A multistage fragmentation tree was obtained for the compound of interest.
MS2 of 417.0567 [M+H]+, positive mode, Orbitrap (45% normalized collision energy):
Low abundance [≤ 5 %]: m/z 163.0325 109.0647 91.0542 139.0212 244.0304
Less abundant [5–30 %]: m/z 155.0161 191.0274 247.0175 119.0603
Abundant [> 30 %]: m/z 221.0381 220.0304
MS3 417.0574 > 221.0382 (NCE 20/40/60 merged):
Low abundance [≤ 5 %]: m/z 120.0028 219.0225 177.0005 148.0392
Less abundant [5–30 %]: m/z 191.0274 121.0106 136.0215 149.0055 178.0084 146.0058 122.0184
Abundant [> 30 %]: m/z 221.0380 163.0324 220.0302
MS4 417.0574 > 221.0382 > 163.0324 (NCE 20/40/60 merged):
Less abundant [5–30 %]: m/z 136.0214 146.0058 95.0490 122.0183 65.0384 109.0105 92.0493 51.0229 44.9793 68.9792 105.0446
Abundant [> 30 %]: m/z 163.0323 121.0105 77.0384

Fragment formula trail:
C19H17N2O5S2+ -(C9H8O3S)-> C10H9N2O2S+ -(C2H2O2)-> C8H7N2S+
1. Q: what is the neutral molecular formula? C19H16N2O5S2
2. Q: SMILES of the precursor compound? Cc1ccc(S(=O)(=O)CC(=O)Nc2nc(-c3ccc4c(c3)OCO4)cs2)cc1
